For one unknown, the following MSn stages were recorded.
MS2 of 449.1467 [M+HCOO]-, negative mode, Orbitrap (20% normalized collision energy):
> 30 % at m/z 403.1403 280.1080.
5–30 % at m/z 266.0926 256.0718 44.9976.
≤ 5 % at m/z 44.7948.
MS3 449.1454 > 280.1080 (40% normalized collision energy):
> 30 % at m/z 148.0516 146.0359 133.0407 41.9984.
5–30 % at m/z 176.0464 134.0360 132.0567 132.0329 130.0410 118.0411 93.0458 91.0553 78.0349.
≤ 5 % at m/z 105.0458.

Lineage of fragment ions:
C23H21N4O6- -(C7H7NO4)-> C16H14N3O2-
Question: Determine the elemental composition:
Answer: C22H20N4O4
Question: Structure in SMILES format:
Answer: O=C(Cn1c(=O)n(CCc2ccccc2)c(=O)c2ncccc21)NCc1ccco1
